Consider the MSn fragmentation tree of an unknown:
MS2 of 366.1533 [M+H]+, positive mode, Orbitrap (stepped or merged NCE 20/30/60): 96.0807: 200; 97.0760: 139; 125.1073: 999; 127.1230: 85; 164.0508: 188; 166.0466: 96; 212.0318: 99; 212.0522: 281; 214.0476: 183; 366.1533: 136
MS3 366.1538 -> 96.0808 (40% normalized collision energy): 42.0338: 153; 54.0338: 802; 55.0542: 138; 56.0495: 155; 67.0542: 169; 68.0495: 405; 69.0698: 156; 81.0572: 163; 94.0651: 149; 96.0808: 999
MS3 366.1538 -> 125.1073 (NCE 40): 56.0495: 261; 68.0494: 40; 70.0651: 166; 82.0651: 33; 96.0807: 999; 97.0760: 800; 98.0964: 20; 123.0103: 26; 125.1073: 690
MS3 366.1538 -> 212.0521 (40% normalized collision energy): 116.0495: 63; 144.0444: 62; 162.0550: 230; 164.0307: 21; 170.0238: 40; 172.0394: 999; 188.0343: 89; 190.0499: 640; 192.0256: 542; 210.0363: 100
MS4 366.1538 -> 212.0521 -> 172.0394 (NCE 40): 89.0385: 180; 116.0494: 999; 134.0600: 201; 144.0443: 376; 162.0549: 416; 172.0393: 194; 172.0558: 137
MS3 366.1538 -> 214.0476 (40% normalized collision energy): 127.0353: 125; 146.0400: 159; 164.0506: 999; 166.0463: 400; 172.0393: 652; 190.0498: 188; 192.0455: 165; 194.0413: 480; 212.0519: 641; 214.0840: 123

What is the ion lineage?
C17H19F3N5O+ -(C11H9F3N4O)-> C6H10N+
C17H19F3N5O+ -(C10H6F3N3O)-> C7H13N2+
Neutral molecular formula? C17H18F3N5O. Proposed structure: O=C(c1cn(-c2ccccc2C(F)(F)F)nn1)N1CCN2CCCC2C1.
